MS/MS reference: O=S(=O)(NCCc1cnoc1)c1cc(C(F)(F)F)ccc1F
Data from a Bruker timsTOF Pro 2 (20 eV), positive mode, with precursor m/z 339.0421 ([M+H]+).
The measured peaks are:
339.0429:60 319.0362:100 299.0300:14 226.9789:11 208.9877:4 112.0636:20 111.0559:5 96.0450:12 95.0605:3 83.0611:3
CCS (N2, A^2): 171.2
